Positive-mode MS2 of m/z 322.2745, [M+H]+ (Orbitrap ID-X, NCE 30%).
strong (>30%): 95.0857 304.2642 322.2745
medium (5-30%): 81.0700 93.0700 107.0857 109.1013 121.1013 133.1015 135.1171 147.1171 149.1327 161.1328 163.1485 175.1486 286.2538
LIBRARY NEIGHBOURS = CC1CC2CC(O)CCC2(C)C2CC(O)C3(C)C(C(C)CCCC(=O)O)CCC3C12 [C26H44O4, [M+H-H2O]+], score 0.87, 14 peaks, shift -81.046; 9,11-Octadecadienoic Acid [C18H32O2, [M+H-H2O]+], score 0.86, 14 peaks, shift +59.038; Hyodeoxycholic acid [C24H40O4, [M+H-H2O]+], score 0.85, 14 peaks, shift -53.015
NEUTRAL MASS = 321.2668
FORMULA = C20H35NO2
PRECURSOR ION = C20H36NO2+
CLASS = Organic oxygen compounds / Organooxygen compounds
GROUPS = alcohol; primary amine
SMILES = C=C1CCC2C(CN)C(C3(C)CCC(O)CC3CO)CCC12C
NAME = rosiptor
